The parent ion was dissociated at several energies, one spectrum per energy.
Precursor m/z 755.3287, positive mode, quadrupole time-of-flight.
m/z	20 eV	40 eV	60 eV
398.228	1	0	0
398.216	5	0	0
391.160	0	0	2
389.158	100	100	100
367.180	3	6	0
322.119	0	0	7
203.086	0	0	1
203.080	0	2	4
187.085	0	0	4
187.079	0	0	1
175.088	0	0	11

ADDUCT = [2M+Na]+
FRAGMENTS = 389.158 C20H22N4NaO3+; 175.088 C10H11N2O+
FORMULA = C20H22N4O3
SMILES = C(C)n1c(=O)n(CC(=O)Nc2cccc(C(=O)NCC)c2)c2ccccc21
